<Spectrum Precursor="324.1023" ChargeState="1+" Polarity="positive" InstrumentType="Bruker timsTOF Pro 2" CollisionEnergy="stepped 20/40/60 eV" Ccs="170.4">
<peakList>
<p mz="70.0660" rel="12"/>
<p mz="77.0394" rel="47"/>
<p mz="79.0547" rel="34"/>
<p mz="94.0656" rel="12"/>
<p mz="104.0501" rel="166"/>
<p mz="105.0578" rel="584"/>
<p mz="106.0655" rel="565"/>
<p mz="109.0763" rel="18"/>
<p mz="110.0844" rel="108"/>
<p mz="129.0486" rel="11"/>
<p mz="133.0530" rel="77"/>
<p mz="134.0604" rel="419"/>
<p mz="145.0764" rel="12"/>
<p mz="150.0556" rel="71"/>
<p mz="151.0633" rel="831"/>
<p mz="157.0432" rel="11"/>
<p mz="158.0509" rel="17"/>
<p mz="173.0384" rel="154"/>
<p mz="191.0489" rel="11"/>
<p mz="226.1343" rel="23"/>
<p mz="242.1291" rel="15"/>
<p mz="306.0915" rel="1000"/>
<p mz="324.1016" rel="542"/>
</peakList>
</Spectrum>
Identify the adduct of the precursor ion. [M+H]+. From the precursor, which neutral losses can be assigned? H2O (water) to 306.0915. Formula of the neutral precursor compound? C14H17N3O4S. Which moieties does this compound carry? carboxylic acid; aniline nitrogen; sulfonamide; benzene ring; imidazole. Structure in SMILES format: Cc1ccc(NS(=O)(=O)c2c[nH]c(C(C)C)n2)cc1C(=O)O.
